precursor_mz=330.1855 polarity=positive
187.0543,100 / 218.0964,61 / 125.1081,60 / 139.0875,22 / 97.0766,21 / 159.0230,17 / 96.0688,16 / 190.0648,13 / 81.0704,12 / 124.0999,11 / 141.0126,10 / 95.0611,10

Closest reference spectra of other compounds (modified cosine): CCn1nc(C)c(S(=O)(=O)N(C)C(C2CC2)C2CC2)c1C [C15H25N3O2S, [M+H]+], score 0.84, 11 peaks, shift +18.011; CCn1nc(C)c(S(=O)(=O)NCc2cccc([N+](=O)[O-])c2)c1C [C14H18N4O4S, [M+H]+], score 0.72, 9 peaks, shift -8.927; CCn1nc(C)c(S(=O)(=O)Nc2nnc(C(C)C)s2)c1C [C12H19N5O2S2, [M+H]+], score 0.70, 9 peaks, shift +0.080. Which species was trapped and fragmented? [M+H]+. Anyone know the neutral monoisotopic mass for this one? 329.1773. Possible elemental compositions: C15H27N3O3S (+2.8 ppm), C13H29F2N3S2 (+3.4 ppm), C11H27N3O8 (-4.8 ppm), C17H25F2NO3 (-6.2 ppm); 31 CHNOPSFCl formulas within 10 ppm. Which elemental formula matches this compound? C15H27N3O3S. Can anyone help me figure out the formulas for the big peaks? 218.0964 C8H16N3O2S+; 125.1081 C7H13N2+; 97.0766 C5H9N2+; 96.0688 C5H8N2+; 81.0704 C6H9+. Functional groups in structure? methoxy; sulfonamide; pyrazole. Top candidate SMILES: CCn1nc(C)c(S(=O)(=O)N(C)C2CCC(OC)CC2)c1C. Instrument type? Bruker timsTOF Pro 2. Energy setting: 40 eV. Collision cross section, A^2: 180.4.
